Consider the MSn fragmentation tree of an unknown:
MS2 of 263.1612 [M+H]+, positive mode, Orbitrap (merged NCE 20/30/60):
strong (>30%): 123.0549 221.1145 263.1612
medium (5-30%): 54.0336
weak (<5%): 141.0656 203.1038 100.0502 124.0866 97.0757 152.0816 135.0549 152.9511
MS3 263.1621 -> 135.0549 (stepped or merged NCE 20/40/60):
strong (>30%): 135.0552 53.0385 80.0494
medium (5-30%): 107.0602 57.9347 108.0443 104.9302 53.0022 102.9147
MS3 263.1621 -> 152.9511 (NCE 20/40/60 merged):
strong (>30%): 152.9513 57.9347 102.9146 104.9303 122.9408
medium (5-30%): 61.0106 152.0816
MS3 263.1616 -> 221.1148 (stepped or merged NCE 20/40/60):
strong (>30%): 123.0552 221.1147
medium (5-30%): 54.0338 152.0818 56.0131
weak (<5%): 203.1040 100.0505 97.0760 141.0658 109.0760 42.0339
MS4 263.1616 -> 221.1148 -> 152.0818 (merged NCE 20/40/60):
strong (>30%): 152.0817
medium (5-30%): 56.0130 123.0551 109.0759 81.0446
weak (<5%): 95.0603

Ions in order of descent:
C12H19N6O+ -(C5H12N4)-> C7H7N2O+
C12H19N6O+ -(C3H6)-> C9H13N6O+ -(C2H3N3)-> C7H10N3O+
formula	C12H18N6O
smiles	Cc1cc(C(=O)NCc2nncn2C(C)C)n(C)n1
